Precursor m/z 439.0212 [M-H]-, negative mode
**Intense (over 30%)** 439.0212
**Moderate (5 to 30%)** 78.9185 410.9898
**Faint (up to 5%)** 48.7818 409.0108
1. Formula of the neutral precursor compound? C20H14BrFN4O2
2. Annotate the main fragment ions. 410.9898 C18H9BrFN4O2-; 78.9185 Br-
3. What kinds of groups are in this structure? aniline nitrogen, benzene ring, imidazole, aryl fluoride, aryl bromide
4. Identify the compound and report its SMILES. Fc1ccc(-c2nc3cnc(Br)cn3c2Nc2ccc3c(c2)OCCO3)cc1
5. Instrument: Orbitrap ID-X
6. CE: 20% (normalized)
